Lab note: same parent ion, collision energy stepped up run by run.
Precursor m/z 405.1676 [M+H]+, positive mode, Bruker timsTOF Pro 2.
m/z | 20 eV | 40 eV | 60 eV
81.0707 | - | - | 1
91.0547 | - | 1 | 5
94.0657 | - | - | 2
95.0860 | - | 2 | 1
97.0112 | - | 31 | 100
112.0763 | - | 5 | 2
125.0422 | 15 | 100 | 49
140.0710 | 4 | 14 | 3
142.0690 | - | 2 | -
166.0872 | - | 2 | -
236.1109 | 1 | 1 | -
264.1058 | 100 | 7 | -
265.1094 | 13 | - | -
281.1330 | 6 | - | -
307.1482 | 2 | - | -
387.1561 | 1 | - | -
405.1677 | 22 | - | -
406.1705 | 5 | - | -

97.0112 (C5H5S+) becomes the base peak at high energy, while 264.1058 (C14H18NO2S+) holds that role at low energy.
Question: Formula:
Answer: C21H28N2O2S2
Question: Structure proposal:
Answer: CC(Cc1cccs1)NC(=O)C1CCCC1C(=O)NC(C)Cc1cccs1
